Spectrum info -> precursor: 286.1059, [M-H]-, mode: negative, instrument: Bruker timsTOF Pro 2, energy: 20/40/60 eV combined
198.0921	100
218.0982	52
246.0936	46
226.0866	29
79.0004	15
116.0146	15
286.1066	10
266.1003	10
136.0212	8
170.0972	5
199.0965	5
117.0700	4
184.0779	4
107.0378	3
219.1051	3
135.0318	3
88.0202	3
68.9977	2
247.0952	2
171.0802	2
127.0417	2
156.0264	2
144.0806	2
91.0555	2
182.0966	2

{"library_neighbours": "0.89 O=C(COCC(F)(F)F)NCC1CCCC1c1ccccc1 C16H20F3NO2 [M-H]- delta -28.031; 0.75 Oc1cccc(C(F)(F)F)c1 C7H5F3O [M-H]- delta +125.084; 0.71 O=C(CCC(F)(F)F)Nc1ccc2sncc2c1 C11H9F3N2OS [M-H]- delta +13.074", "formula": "C14H16F3NO2", "fragments": "246.0936 C14H13FNO2-; 226.0866 C14H12NO2-; 218.0982 C13H13FNO-; 198.0921 C13H12NO-; 79.0004 C2HF2O-", "smiles": "c1cccc(CC2CC2NC(=O)COCC(F)(F)F)c1"}
